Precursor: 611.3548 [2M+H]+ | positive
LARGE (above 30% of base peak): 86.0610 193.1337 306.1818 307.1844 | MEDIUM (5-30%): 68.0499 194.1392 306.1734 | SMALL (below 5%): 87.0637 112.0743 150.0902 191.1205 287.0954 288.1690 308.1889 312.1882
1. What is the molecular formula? C16H23N3O3
2. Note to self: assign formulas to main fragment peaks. 306.1818 C16H24N3O3+; 193.1337 C11H17N2O+; 86.0610 C4H8NO+
3. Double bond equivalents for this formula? 7
4. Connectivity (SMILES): COc1cccc(N2CCN(C(=O)C3CC(O)CN3)CC2)c1
5. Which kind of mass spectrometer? Bruker timsTOF Pro 2
6. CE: stepped 20/40/60 eV
7. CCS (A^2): 249.2
